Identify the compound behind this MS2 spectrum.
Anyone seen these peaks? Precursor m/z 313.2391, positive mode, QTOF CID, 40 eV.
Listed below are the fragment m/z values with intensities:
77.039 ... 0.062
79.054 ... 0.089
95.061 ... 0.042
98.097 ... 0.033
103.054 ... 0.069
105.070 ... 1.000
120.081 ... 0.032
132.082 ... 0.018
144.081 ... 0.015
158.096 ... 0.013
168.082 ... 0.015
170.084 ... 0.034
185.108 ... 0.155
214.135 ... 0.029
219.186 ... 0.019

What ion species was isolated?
[M+H]+
Molecular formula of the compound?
C19H28N4
Q: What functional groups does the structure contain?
secondary amine; tertiary amine; benzene ring; piperidine; pyrazole
Putative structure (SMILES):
Cc1n[nH]cc1CNCc1cccc(CN2CCC(C)CC2)c1
